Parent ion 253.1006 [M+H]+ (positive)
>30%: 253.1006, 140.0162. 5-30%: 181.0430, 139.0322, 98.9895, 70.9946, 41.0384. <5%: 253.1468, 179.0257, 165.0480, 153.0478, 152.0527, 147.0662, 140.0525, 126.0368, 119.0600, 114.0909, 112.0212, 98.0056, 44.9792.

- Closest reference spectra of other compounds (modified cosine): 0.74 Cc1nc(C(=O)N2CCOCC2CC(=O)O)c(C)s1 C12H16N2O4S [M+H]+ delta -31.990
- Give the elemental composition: C12H16N2O2S
- Key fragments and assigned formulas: 181.0430 C8H9N2OS+; 140.0162 C6H6NOS+; 139.0322 C6H7N2S+
- From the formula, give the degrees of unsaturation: 6
- Assigned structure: Cc1nsc(C)c1C(=O)N(C1CC1)C1COC1
- Instrument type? Orbitrap ID-X
- Which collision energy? stepped or merged NCE 20/45/60
